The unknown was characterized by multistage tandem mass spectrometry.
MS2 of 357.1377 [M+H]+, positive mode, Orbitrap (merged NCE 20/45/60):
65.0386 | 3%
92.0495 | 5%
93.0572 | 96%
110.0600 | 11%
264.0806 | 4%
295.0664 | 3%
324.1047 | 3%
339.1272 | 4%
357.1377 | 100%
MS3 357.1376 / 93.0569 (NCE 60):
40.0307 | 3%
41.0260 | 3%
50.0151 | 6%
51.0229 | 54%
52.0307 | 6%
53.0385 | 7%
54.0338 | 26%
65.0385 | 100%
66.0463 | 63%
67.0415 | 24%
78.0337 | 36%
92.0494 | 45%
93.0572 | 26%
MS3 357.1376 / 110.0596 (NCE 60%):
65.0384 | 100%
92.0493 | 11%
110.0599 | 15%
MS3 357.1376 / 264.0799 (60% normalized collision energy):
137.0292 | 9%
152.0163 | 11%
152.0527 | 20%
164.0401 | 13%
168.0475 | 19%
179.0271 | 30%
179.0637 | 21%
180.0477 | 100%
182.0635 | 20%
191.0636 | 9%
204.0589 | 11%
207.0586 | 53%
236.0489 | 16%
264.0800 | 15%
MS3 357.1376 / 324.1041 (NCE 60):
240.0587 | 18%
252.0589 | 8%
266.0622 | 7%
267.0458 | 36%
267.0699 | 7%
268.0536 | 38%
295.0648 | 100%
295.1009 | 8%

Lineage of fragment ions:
C18H21N4O2S+, minus C12H14N3O2S gives C6H7N+
C18H21N4O2S+, minus C6H7N gives C12H14N3O2S+
C18H21N4O2S+, minus CH5O gives C17H16N4OS+
Q: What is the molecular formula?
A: C18H20N4O2S
Q: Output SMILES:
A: CCCc1cnc2c(c1SCc1ccccn1)c(=O)n(C)c(=O)n2C
